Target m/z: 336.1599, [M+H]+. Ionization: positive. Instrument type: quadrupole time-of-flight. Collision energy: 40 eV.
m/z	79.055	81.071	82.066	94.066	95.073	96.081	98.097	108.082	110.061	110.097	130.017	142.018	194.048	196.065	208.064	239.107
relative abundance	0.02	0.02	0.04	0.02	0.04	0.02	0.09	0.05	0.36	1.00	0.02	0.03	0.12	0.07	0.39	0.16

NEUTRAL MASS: 335.1513
PRECURSOR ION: C16H23ClN5O+
FORMULA: C16H22ClN5O
GROUPS: tertiary amine, aniline nitrogen, piperidine, pyrimidine, aryl chloride
SMILES: Cc1nc(CN2CCC(CNc3ncc(Cl)cn3)CC2)oc1C
